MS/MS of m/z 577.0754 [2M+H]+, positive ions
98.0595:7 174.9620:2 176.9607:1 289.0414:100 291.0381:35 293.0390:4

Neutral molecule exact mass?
288.0335
Formula:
C11H13ClN2O3S
Exercise: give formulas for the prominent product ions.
98.0595 C5H8NO+
Enter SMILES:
O=C1CCC(CNS(=O)(=O)c2ccccc2Cl)N1
Instrument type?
Bruker timsTOF Pro 2
Collision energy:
40 eV
Collision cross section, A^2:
213.6
